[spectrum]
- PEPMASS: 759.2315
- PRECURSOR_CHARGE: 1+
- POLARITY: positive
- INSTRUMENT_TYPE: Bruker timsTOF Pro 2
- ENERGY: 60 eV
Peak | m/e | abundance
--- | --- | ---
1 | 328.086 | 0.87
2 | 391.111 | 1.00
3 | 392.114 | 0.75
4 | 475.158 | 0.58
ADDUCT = [2M+Na]+
FORMULA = C15H15F3N6O2
PRECURSOR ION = C30H30F6N12NaO4+
